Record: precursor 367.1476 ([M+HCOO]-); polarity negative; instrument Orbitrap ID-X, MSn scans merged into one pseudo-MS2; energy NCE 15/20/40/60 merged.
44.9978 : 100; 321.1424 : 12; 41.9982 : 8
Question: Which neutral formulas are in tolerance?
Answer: C8H22F3N6O2P (0.0 ppm), C17H20F2N2O2 (+0.4 ppm), C11H22N4O7 (+1.7 ppm); 21 CHNOPSFCl formulas within 5 ppm
Question: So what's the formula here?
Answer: C17H20F2N2O2
Question: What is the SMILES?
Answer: NC(=O)c1cccc2c1CCCN2C(=O)C1CCC(F)(F)CC1
